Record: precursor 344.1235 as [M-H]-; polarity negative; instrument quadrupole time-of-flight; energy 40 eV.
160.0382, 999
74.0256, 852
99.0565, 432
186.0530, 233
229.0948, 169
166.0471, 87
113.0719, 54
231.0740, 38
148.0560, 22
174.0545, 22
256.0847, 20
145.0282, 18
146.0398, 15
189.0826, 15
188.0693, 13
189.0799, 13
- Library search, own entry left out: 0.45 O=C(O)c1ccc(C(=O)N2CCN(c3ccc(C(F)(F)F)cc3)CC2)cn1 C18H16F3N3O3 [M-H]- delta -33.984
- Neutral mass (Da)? 345.1300
- Best-fit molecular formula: C15H18F3N3O3
- Any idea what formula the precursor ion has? C15H17F3N3O3-
- Is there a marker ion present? 74.0256 = glycinate
- Title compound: 2-(2-{4-[4-(trifluoromethyl)phenyl]piperazin-1-yl}acetamido)acetic acid
- Structure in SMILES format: C1CN(c2ccc(C(F)(F)F)cc2)CCN1CC(=O)NCC(=O)O
